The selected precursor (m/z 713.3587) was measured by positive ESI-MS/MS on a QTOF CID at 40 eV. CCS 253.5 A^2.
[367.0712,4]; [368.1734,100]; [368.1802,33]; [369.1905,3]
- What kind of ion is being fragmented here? [2M+Na]+
- Neutral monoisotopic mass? 345.1853
- Molecular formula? C19H24FN3O2
- From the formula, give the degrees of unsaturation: 9
